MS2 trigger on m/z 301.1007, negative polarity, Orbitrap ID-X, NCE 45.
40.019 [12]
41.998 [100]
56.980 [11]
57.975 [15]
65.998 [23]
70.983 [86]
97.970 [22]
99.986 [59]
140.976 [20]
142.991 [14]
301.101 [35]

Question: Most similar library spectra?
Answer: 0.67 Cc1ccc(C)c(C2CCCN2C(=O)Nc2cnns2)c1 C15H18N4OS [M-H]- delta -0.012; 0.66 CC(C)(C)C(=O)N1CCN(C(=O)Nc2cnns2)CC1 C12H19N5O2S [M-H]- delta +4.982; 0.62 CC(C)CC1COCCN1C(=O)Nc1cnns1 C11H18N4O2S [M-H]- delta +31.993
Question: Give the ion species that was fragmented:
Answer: [M-H]-
Question: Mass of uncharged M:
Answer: 302.1089
Question: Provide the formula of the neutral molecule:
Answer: C16H18N2O2S
Question: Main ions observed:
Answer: 142.991 C4H3N2O2S-; 140.976 C4HN2O2S-; 99.986 C3H2NOS-; 97.970 C3NOS-; 70.983 C2HNS-; 41.998 CNO-; 40.019 C2H2N-
Question: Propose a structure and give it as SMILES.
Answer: Cc1cccc(C2CCCN2C(=O)c2csc(=O)[nH]2)c1C
